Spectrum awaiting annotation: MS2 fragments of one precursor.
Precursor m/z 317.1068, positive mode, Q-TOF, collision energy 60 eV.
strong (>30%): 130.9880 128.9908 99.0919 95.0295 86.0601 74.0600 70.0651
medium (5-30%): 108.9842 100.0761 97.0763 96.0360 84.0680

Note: [M+H]+ assumed; M = 317.1068 - 1.0073 = 316.0995 Da.
formula_candidates=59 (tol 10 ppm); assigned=C14H18ClFN2O3; error=+1.7 ppm; rdbe=6
Explaining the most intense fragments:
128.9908 C6H3ClF+, loss of C8H16N2O3
108.9842 C6H2Cl+, loss of C8H17FN2O3
100.0761 C5H10NO+, loss of C9H9ClFNO2
99.0919 C5H11N2+, loss of C9H8ClFO3
95.0295 C6H4F+, loss of C8H15ClN2O3
86.0601 C4H8NO+, loss of C10H11ClFNO2
84.0680 C4H8N2+, loss of C10H11ClFO3
74.0600 C3H8NO+, loss of C11H11ClFNO2
70.0651 C4H8N+, loss of C10H11ClFNO3
So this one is 2-(2-chloro-4-fluorophenoxy)-1-[4-(2-hydroxyethyl)piperazin-1-yl]ethan-1-one, C14H18ClFN2O3, with SMILES O=C(COc1ccc(F)cc1Cl)N1CCN(CCO)CC1.
